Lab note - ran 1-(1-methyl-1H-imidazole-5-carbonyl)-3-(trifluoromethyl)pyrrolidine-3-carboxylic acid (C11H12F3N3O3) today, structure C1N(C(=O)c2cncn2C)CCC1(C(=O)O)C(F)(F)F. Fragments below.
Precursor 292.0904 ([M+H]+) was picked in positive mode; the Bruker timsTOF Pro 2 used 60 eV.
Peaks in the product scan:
(146.0415,23%) "C6H6F2NO+"
(138.0651,100%) "C6H8N3O+"
(126.0444,27%)
(118.0472,33%) "C5H6F2N+"
(109.0401,75%) "C5H5N2O+"
(109.0265,39%) "C4H4F3+"
(98.0406,35%)
(89.0203,34%) "C4H3F2+"
(83.0607,51%) "C4H7N2+"
(82.0531,57%) "C4H6N2+"
(81.0453,65%)
(77.0204,33%) "C3H3F2+"
CCS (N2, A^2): 159.9
